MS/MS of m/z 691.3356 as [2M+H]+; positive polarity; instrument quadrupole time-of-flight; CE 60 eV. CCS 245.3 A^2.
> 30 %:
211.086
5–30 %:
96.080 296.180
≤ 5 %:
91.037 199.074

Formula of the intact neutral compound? C19H21F2N3O
Top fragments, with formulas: 211.086 C13H11N2O+; 96.080 C6H10N+
Structure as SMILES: CC1(C)C(CNC(=O)NCc2cccc(-c3cccnc3)c2)C1(F)F
